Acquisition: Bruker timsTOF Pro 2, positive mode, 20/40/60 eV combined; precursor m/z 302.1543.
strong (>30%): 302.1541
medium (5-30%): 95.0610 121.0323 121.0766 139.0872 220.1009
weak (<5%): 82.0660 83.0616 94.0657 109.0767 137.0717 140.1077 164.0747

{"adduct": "[M+H]+", "neutral_mass": "301.1460", "candidate_formulas": "C11H17F2N7O (+2.5 ppm), C13H23N3O3S (+3.4 ppm), C11H25FNO5P (+5.3 ppm), C15H24ClNO3 (+8.5 ppm); 27 CHNOPSFCl formulas within 10 ppm", "formula": "C13H23N3O3S", "fragments": "220.1009 C9H18NO3S+, 164.0747 C6H14NO2S+, 140.1077 C8H14NO+, 139.0872 C7H11N2O+, 121.0766 C7H9N2+, 121.0323 C4H9O2S+, 109.0767 C6H9N2+, 95.0610 C5H7N2+", "rdbe": "4", "groups": "sulfone; tertiary amine; morpholine; pyrazole", "smiles": "Cc1cnn(CC2CN(CCCS(C)(=O)=O)CCO2)c1"}
